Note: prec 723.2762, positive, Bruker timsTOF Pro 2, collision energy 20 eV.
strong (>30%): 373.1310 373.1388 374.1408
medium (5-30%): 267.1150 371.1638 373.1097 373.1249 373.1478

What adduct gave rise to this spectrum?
[2M+Na]+
What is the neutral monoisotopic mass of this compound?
350.1431
Suggest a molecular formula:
C21H19FN2O2
double_bond_equivalents:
13
